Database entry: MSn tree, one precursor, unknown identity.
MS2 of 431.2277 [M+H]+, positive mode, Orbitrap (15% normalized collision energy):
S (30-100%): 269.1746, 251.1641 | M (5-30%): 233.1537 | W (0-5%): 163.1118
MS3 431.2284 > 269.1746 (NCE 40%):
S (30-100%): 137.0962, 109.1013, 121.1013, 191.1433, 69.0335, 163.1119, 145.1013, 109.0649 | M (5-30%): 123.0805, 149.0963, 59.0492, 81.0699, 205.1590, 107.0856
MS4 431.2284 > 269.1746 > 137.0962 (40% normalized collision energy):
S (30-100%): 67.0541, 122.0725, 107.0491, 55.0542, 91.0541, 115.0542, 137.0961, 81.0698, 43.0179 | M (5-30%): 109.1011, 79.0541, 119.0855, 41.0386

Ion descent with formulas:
C21H35O9+ -(C6H10O5)-> C15H25O4+ -(C6H12O3)-> C9H13O+
- What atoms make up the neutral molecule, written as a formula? C21H34O9
- What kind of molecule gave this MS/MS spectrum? Terpene glycosides
- Translate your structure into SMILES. CC1=C2CC(O)(C(C)(C)O)C(OC3OC(CO)C(O)C(O)C3O)CC(C)C2CC1=O
